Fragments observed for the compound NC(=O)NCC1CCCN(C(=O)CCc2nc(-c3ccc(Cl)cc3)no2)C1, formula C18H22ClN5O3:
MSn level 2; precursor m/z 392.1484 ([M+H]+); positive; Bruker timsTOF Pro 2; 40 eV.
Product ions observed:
strong (>30%): 195.1136 223.1086
medium (5-30%): 141.1037 167.0817 207.0327
weak (<5%): 81.0711 124.0764 139.0874 153.0222 164.0271
Ion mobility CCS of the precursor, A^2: 187.9
